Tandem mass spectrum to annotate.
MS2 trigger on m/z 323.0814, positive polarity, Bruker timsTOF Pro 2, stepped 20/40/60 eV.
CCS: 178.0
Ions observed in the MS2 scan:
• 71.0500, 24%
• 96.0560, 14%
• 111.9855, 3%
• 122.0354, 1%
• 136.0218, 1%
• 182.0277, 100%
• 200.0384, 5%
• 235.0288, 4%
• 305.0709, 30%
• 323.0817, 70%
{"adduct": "[M+H]+", "formula": "C13H14N4O4S", "smiles": "N(C(=O)c1csc(C2CCCO2)n1)c1ccn(CC(=O)O)n1"}
